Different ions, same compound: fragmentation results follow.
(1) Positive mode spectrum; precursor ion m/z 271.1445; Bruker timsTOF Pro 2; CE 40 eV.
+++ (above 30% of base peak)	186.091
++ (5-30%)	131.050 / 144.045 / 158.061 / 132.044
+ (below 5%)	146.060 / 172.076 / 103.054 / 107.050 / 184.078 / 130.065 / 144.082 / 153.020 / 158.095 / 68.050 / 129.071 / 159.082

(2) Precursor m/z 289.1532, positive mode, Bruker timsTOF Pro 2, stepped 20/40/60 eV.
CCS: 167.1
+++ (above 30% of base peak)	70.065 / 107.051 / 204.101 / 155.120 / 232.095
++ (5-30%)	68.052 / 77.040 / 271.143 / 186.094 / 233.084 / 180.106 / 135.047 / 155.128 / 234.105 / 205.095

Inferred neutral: 288.1478 from 271.1445 as [M+H-H2O]+; 288.1459 from 289.1532 as [M+H]+
Which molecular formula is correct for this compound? C16H20N2O3. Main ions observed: from the [M+H]+ precursor, 204.101 C12H14NO2+; 155.120 C8H15N2O+; 107.051 C7H7O+; 70.065 C4H8N+; 68.052 C4H6N+. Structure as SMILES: C1CC1NC(=O)C1CCCN1C(=O)Cc1ccccc1O. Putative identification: N-cyclopropyl-1-[2-(2-hydroxyphenyl)acetyl]pyrrolidine-2-carboxamide.
